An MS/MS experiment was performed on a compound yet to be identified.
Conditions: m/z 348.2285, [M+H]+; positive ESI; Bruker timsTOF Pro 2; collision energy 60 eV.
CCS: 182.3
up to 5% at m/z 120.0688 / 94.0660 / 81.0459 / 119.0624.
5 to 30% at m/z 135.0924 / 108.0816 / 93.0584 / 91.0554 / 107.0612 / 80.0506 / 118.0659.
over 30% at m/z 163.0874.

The [M+H]+ assignment implies a neutral mass of 348.2285 - 1.0073 = 347.2212 Da.
Elemental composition C19H29N3O3 (+1.0 ppm, RDBE 7), picked from 18 formulas within 10 ppm.
So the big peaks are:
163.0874 C9H11N2O+, loss of C10H19NO2
135.0924 C8H11N2+, loss of C11H19NO3
120.0688 C7H8N2+, loss of C12H22NO3
118.0659 C8H8N+, loss of C11H22N2O3
108.0816 C7H10N+, loss of C12H20N2O3
107.0612 C6H7N2+, loss of C13H23NO3
93.0584 C6H7N+, loss of C13H23N2O3
91.0554 C7H7+, loss of C12H23N3O3
80.0506 C5H6N+, loss of C14H24N2O3
Fragments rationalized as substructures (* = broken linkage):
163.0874 *C(=O)c1n[nH]c2c1CCCCC2
135.0924 *c1n[nH]c2c1CCCCC2
80.0506 *C1CCN(*)CC1
Record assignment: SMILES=O=C(c1n[nH]c2c1CCCCC2)N1CCC(OCC2CCOC2)CC1; formula=C19H29N3O3
